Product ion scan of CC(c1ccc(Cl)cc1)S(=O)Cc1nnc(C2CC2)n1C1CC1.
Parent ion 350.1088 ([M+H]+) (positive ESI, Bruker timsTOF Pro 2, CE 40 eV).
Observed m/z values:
> 30 %: 148.087 [C8H10N3+], 162.103 [C9H12N3+], 163.110. 5–30 %: 97.064, 122.072, 123.079, 134.072 [C7H8N3+], 139.031 [C8H8Cl+], 212.086 [C9H14N3OS+]. ≤ 5 %: 103.055 [C8H7+], 109.064, 194.075 [C9H12N3S+].
CCS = 176.6
